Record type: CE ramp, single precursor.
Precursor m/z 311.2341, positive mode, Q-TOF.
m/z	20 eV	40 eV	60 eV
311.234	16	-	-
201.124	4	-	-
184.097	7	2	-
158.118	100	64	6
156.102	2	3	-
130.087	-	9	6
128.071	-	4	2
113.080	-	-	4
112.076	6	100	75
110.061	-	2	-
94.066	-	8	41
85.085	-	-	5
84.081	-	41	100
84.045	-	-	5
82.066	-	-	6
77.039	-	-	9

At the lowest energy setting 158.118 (C8H16NO2+) is the base peak; at the highest, 84.081 (C5H10N+) is.
Ion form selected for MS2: [M+H]+
Exercise: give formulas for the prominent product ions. 158.118 C8H16NO2+; 112.076 C6H10NO+; 94.066 C6H8N+; 84.081 C5H10N+
From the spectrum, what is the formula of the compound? C17H30N2O3
SMILES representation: CCOC(=O)C1CCN(C(=O)NC2CCCC(C)C2C)CC1
